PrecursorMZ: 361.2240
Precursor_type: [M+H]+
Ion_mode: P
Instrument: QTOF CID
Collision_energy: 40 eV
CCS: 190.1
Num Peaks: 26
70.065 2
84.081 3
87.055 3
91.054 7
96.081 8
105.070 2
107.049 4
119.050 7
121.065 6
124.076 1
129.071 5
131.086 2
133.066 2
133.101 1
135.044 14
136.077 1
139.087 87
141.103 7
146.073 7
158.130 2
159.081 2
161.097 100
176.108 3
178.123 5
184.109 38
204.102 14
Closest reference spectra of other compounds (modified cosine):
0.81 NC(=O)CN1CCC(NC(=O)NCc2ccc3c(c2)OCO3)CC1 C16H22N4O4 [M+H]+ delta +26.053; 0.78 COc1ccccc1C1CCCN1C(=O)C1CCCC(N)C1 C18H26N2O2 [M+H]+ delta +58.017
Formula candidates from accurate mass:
C12H28N10OS (-0.3 ppm), C19H28N4O3 (+1.6 ppm), C16H32N4O3S (-7.7 ppm), C19H33FO3S (+9.1 ppm); 29 CHNOPSFCl formulas within 10 ppm
Which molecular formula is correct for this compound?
C19H28N4O3
The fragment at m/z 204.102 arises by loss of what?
C7H15N3O
Which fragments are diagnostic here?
91.054 = benzyl/tropylium
Unsaturation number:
8
Functional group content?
amide, methoxy, tertiary amine, urea, benzene ring, piperidine, pyrrolidine
SMILES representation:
COc1ccc(C2CCCN2C(=O)NC2CCN(CC(N)=O)CC2)cc1
